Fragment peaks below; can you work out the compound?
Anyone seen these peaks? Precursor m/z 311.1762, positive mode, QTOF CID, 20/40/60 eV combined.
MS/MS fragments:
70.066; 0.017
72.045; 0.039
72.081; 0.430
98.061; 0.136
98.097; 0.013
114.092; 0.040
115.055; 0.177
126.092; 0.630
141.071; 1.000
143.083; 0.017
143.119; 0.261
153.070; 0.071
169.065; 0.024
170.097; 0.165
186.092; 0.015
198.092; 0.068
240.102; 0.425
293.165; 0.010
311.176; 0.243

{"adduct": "[M+H]+", "formula": "C19H22N2O2", "smiles": "C1CCCN1C(=O)CCNC(=O)Cc1ccc2ccccc2c1"}
